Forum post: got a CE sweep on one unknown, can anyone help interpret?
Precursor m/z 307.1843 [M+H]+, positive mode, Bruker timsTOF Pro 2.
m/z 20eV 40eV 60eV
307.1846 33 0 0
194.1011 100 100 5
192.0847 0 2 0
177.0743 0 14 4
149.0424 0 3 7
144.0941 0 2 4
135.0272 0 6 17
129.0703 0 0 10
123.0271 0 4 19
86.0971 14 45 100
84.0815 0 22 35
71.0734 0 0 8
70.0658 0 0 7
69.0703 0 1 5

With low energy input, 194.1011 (C11H16NS+) is the prominent product ion; with high energy input, 86.0971 (C5H12N+) is.
Main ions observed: 194.1011 C11H16NS+; 177.0743 C11H13S+; 135.0272 C8H7S+; 123.0271 C7H7S+; 86.0971 C5H12N+; 84.0815 C5H10N+. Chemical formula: C17H26N2OS. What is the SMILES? CC(C)(C)C(N)C(=O)N1CCC(CSc2ccccc2)C1.
